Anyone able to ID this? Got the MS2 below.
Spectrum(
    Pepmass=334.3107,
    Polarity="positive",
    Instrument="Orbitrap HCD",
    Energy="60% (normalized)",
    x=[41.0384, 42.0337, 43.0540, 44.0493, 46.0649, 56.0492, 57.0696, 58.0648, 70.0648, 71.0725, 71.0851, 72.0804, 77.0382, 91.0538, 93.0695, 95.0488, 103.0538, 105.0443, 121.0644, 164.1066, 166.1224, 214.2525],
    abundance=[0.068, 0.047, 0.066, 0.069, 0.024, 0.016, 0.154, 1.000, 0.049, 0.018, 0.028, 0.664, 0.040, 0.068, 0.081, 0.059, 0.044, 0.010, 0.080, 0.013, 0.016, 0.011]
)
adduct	[M]+
formula	C22H40NO+
smiles	CCCCCCCCCCCC[N+](C)(C)CCOc1ccccc1
name	Domiphen
